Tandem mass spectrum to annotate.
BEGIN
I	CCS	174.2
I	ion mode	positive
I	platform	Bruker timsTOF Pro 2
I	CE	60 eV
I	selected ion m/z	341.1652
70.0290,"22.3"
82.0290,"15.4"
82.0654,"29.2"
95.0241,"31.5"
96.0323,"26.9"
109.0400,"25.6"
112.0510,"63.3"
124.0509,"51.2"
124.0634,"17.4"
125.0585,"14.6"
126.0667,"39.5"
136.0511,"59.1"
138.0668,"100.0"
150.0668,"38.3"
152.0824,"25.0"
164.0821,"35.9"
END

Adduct [M+H]+ -> M = 341.1652 - 1.0073 = 340.1579 Da
Of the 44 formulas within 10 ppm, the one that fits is C15H24N4O3S (+3.0 ppm, RDBE 6).
Fragments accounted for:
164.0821 C8H10N3O+, loss of C7H15NO2S
150.0668 C7H8N3O+, loss of C8H17NO2S
138.0668 C6H8N3O+, loss of C9H17NO2S
136.0511 C6H6N3O+, loss of C9H19NO2S
124.0509 C5H6N3O+, loss of C10H19NO2S
Fragmentation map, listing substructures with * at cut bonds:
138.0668 *N(*)c1nccc(OCC)n1
136.0511 *N(*)c1nccc(OCC)n1
The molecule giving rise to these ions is S(=O)(=O)(CC(=C)C)N1CCCN(c2nccc(OCC)n2)CC1 (C15H24N4O3S).
